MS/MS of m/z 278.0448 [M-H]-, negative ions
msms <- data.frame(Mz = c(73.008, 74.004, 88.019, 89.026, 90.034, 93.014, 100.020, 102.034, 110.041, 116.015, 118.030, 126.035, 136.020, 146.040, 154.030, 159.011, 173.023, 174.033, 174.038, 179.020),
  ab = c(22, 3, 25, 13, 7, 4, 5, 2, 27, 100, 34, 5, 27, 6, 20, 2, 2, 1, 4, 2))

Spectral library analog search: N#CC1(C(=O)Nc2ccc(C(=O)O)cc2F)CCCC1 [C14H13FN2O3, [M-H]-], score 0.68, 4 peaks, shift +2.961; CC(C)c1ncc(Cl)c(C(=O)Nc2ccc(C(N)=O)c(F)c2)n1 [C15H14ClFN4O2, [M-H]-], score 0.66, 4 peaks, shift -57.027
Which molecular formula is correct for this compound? C11H9F4NO3
Which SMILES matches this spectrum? c1(F)cc(C(=O)O)ccc1NC(=O)C(C)C(F)(F)F
Exam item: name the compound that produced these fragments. 3-fluoro-4-(3,3,3-trifluoro-2-methylpropanamido)benzoic acid
MS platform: Bruker timsTOF Pro 2
Energy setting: 60 eV
Collision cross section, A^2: 152.2
